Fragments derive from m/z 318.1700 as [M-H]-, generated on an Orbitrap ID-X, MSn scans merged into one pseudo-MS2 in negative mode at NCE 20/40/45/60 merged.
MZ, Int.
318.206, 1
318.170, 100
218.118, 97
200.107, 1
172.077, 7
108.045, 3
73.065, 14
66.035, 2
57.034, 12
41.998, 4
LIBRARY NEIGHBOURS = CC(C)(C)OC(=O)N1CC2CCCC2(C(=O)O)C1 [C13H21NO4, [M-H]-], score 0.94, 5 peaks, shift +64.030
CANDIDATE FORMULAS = C13H25F4NO3 (+0.7 ppm), C9H24F3N7S (+2.1 ppm), C18H25NO4 (-3.4 ppm); 10 CHNOPSFCl formulas within 5 ppm
FORMULA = C18H25NO4
GROUPS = carboxylic acid; carbamate; benzene ring; piperidine
NAME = 4-Benzyl-1-(tert-butoxycarbonyl)piperidine-4-carboxylic acid
SMILES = CC(C)(C)OC(=O)N1CCC(Cc2ccccc2)(C(=O)O)CC1
